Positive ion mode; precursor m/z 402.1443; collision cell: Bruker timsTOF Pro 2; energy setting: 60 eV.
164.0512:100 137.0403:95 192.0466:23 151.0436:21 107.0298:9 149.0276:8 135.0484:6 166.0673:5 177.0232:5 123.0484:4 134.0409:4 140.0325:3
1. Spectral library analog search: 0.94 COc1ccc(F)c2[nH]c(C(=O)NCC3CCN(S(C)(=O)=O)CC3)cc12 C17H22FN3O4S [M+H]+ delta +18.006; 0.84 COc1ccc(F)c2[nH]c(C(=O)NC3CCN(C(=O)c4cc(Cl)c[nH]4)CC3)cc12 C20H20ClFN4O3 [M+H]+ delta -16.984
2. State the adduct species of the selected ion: [M+H]+
3. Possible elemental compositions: C21H21F2N3OS (-0.8 ppm), C18H19F4N3O3 (+1.9 ppm), C23H25ClFNS (-2.5 ppm), C12H27N5O6S2 (-8.1 ppm), C17H27Cl2F2NO3 (+8.5 ppm); 136 CHNOPSFCl formulas within 10 ppm
4. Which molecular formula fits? C18H19F4N3O3
5. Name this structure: 7-fluoro-4-methoxy-N-{[1-(2,2,2-trifluoroacetyl)piperidin-4-yl]methyl}-1H-indole-2-carboxamide
6. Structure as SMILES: COc1ccc(F)c2[nH]c(C(=O)NCC3CCN(C(=O)C(F)(F)F)CC3)cc12
